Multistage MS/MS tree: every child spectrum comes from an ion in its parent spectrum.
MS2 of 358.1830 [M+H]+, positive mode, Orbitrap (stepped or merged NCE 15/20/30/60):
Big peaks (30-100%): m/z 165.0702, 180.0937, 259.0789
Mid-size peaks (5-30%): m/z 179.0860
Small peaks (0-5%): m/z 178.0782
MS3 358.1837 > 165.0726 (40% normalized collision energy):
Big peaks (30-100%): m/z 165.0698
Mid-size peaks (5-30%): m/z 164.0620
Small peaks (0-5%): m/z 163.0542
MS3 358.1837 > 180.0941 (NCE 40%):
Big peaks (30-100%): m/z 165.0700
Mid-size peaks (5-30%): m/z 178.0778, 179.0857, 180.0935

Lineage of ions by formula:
C21H28NO2S+ -(C7H16NO2S)-> C14H12+
formula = C21H27NO2S
smiles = Cc1ccc(C(NC2CCCCC2)c2cccc(S(C)(=O)=O)c2)cc1
name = N-[(3-methanesulfonylphenyl)(4-methylphenyl)methyl]cyclohexanamine
